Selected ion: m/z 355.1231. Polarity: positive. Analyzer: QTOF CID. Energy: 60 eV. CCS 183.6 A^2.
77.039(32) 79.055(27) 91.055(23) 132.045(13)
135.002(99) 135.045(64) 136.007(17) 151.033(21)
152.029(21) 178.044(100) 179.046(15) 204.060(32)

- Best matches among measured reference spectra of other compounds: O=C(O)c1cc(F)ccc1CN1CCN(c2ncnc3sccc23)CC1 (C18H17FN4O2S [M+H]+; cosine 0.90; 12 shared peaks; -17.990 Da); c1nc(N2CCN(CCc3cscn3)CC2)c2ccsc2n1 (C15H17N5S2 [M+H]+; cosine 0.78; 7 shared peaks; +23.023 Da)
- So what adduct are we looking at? [M+H]+
- MONOISOTOPIC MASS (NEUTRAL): 354.1150
- Possible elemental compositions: C18H18N4O2S (+2.2 ppm), C17H20ClFN2O3 (+3.3 ppm), C15H16F2N4O4 (+5.3 ppm); 95 CHNOPSFCl formulas within 10 ppm
- Which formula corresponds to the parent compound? C18H18N4O2S
- Give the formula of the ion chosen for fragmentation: C18H19N4O2S+
- What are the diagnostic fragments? 91.055 = benzyl/tropylium, 77.039 = phenyl
- Resolved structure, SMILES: O=C(O)c1ccccc1CN1CCN(c2ncnc3sccc23)CC1
- Title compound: 2-[(4-{thieno[2,3-d]pyrimidin-4-yl}piperazin-1-yl)methyl]benzoic acid
